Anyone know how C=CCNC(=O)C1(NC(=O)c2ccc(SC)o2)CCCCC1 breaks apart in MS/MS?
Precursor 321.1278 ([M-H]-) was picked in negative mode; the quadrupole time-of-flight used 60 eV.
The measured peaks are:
strong (>30%): 65.004 [C4HO-] 97.984 [C4H2OS-]
medium (5-30%): 70.997 [C3H3S-] 164.109 [C10H14NO-]
weak (<5%): 66.036 [C4H4N-] 120.046 [C7H6NO-] 137.095 137.097 [C9H13O-]
Collision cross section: 180.7
